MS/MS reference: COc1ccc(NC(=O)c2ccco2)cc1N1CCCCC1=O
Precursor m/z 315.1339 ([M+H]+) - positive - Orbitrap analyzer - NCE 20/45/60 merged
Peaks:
# BIG PEAKS, 30-100%
315.1327
# MID-SIZE PEAKS, 5-30%
297.1233,259.1077,247.1079,229.0615,219.1130,160.0757,145.0523,135.0914,133.0757,95.0126
